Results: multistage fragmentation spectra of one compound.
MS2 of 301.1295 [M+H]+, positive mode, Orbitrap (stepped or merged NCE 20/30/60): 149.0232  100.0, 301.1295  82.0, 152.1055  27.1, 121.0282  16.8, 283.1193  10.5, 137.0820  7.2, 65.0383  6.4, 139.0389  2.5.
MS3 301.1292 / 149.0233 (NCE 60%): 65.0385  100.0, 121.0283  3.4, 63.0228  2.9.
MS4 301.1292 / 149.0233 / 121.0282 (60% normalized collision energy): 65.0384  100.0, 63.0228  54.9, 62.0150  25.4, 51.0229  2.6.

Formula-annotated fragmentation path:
C15H17N4O3+, minus C7H12N4 gives C8H5O3+, minus CO gives C7H5O2+
FORMULA	C15H16N4O3
SMILES	CN(C)c1nccc(CNC(=O)c2ccc3c(c2)OCO3)n1
